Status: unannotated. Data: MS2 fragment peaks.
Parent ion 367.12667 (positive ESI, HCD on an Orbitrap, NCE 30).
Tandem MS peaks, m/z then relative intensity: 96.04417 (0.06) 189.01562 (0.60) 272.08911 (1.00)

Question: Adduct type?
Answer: [M+H]+
Question: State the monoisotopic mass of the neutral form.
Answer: 366.1191
Question: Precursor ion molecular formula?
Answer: C18H18F3N2O3+
Question: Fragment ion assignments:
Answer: 272.08911 C13H13F3NO2+; 189.01562 C8H4F3O2+; 96.04417 C5H6NO+
Question: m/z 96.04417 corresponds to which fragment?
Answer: C5H6NO+
Question: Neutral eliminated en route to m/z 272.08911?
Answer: C5H5NO
Question: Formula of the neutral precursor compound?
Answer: C18H17F3N2O3
Question: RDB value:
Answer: 10
Question: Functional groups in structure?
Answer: amide, benzene ring, pyridine, piperidine, trifluoromethyl
Question: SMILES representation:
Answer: O=C(c1ccc(OC(F)(F)F)cc1)N1CCCC(Oc2ccncc2)C1
